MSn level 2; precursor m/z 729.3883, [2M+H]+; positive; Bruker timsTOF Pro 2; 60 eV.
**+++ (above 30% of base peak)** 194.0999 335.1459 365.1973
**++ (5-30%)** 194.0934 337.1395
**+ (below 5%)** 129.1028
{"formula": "C21H24N4O2", "fragments": "365.1973 C21H25N4O2+; 129.1028 C6H13N2O+", "groups": "lactam, urea, benzene ring, indole", "smiles": "CN1CC(NC(=O)NCCn2c3ccccc3c3ccccc32)CCC1=O"}
